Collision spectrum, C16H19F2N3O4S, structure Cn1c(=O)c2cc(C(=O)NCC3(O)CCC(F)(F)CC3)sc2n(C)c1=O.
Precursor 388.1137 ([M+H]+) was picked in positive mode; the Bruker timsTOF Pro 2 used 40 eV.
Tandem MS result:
240.044 (8), 225.015 (7), 223.018 (100), 165.996 (27), 138.001 (5), 111.061 (29), 109.046 (6), 91.055 (6)
